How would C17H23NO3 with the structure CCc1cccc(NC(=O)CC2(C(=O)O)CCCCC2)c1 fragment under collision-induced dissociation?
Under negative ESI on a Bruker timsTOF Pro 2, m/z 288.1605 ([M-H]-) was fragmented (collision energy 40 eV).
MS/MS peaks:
m/e,int,ion
95.0868,3.0,C7H11-
105.0586,5.3,C7H7N-
120.0823,100.0,C8H10N-
123.0818,5.3,C8H11O-
167.0715,7.2,C9H11O3-
227.0950,4.9,C14H13NO2-
244.1718,21.0,C16H22NO-
270.1501,4.4,C17H20NO2-
Ion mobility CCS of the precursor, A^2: 175.7
